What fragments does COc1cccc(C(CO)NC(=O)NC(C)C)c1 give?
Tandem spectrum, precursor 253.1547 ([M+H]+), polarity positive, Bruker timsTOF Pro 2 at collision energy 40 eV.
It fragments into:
77.0390 12 C6H5+
79.0544 8 C6H7+
91.0548 100 C7H7+
103.0548 16 C8H7+
105.0701 18 C8H9+
107.0494 11 C7H7O+
108.0577 22 C7H8O+
109.0653 21 C7H9O+
118.0421 23 C8H6O+
118.0654 11 C8H8N+
119.0495 20 C8H7O+
121.0652 37 C8H9O+
123.0809 21 C8H11O+
133.0656 54 C9H9O+
150.0922 8 C9H12NO+
151.0766 26 C9H11O2+
